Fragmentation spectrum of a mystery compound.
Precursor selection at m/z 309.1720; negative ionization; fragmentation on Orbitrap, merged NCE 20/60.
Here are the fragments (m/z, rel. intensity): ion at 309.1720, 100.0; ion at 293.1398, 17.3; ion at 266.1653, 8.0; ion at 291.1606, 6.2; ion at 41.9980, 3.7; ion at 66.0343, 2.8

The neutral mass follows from [M-H]- as 309.1720 + 1.0073 = 310.1793 Da.
Within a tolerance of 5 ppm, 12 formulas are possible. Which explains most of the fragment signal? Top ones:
C18H22N4O -0.3 ppm, 83%
C8H20F2N10O +1.0 ppm, 83%
C10H26N6O3S +1.8 ppm, 83%
Equal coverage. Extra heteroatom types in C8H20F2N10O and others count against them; C18H22N4O stands (-0.3 ppm, RDBE 10).
Peak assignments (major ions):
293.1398 C17H17N4O-, loss of CH4
291.1606 C18H19N4-, loss of water (H2O)
266.1653 C17H20N3-, loss of isocyanic acid (CHNO)
41.9980 CNO-, loss of C17H21N3; cyanate
Each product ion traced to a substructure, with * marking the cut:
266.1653 *c1ccc(Nc2cc(C(C)(C)C)nc(C3CC3)n2)cc1
Identified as CC(C)(C)c1cc(Nc2ccc(C(N)=O)cc2)nc(C2CC2)n1 (molecular formula C18H22N4O).
